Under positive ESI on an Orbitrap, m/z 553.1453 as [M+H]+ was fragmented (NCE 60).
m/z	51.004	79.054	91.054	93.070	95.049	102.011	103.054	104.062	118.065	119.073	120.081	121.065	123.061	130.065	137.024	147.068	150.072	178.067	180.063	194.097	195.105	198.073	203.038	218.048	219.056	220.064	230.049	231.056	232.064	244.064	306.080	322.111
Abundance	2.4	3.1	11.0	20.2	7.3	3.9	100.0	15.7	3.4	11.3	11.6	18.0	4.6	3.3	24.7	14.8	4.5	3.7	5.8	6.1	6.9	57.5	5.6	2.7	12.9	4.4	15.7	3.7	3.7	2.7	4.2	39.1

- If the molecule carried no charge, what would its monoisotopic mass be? 552.1376
- What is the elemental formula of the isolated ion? C28H24ClF2N4O4+
- What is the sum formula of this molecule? C28H23ClF2N4O4
- Best-matching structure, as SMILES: Cc1cnc(Cl)nc1-c1ccc(N(Cc2ccc(CNC(=O)C(F)F)cc2)C(=O)c2ccc(O)cc2O)cc1
